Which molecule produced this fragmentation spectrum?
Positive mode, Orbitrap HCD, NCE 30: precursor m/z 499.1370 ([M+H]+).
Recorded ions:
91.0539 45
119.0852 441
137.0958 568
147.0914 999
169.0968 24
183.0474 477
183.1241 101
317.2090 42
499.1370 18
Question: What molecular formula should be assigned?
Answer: C25H26N2O5S2
Question: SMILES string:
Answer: Cc1cc(C)c(S(=O)(=O)n2c(=O)n(S(=O)(=O)c3cc(C)c(C)cc3C)c3ccccc32)cc1C
Question: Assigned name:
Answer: 1,3-bis[(2,4,5-trimethylphenyl)sulfonyl]-1,3-dihydro-2H-benzimidazol-2-one
